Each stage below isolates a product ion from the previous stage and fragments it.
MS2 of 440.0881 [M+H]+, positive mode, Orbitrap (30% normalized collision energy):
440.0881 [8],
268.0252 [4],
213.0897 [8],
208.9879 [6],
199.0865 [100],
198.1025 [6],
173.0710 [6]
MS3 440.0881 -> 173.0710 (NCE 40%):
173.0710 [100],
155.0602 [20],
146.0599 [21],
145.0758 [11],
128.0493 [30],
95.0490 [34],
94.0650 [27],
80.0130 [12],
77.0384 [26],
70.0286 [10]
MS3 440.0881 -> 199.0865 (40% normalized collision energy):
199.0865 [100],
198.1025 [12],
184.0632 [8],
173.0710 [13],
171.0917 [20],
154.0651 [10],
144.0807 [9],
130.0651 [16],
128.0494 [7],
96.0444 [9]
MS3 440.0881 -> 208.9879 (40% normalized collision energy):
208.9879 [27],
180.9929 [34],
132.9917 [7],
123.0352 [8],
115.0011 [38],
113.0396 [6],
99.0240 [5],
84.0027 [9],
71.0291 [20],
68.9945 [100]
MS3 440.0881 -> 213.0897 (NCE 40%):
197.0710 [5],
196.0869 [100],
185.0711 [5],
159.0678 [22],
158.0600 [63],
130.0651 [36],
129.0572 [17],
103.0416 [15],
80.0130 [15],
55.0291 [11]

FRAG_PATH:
C19H17F3N3O4S+ -(C9H8F3NO3S)-> C10H9N2O+
C19H17F3N3O4S+ -(C7H6F3NO3S)-> C12H11N2O+
C19H17F3N3O4S+ -(C12H13N3O2)-> C7H4F3O2S+
formula: C19H16F3N3O4S
smiles: O=c1ccc(-c2ccccc2)nn1CCNS(=O)(=O)c1ccc(OC(F)(F)F)cc1
